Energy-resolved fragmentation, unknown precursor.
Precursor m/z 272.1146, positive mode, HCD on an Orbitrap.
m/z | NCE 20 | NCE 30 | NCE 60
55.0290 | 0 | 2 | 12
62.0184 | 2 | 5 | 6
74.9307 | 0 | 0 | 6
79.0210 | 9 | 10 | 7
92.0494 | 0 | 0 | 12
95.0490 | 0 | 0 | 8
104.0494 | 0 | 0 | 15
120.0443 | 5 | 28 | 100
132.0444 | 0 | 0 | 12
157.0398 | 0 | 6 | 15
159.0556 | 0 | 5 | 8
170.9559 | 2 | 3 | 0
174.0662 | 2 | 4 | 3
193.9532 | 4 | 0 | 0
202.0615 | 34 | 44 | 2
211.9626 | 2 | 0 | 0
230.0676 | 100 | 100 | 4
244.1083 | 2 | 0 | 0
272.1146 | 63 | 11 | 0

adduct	[M+H]+
fragments	230.0676 C10H8N5O2+
formula	C13H13N5O2
smiles	CCCOc1ccccc1-c1nc2[nH][nH]nc-2c(=O)n1
name	Zaprinast
